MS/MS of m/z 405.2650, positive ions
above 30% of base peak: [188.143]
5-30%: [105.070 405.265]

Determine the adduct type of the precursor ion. [M+H]+
What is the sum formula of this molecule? C25H32N4O
How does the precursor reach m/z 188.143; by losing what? C12H15N3O
Classification: Organoheterocyclic compounds > Piperidines > Benzylpiperidines
Putative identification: TBPB
Compound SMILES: c1cccc2c1[nH]c(=O)n2C1CCN(C2CCN(Cc3ccccc3C)CC2)CC1
Instrument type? Orbitrap ID-X
Collision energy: NCE 30
